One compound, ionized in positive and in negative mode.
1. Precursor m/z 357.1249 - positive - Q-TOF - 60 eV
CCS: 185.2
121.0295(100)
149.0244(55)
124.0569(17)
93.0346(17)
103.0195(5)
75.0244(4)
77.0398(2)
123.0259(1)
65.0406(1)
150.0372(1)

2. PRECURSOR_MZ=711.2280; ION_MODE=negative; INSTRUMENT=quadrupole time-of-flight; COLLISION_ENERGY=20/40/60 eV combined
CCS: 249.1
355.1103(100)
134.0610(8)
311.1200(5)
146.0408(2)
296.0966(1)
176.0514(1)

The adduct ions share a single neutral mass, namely 356.1176 from 357.1249 as [M+H]+, 356.1176 from 711.2280 as [2M-H]-.
formula: C19H17FN2O4
fragments: from the [2M-H]- precursor, 355.1103 C19H16FN2O4-; 311.1200 C18H16FN2O2-; 134.0610 C8H8NO-
smiles: C1(N(C)C(=O)c2cccc(C(=O)O)c2)CCN(c2ccccc2F)C1=O
